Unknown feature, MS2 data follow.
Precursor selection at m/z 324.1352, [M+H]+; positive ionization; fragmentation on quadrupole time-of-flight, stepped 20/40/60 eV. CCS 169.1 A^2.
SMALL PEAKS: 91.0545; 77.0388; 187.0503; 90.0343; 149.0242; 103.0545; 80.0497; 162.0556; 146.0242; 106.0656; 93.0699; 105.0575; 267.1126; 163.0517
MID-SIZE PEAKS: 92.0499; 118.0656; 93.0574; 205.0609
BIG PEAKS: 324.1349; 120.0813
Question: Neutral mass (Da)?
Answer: 323.1270
Question: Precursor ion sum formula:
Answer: C18H18N3O3+
Question: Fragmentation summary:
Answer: 120.0813 C8H10N+; 118.0656 C8H8N+; 92.0499 C6H6N+
Question: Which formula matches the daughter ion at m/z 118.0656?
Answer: C8H8N+
Question: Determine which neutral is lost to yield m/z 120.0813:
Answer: C10H8N2O3
Question: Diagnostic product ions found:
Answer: 77.0388 = phenyl
Question: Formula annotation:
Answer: C18H17N3O3
Question: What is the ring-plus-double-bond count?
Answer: 12
Question: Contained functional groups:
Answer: ester, benzene ring, pyridine
Question: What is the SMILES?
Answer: Cc1nnc(-c2ccc(C(=O)OCCCc3ccncc3)cc2)o1
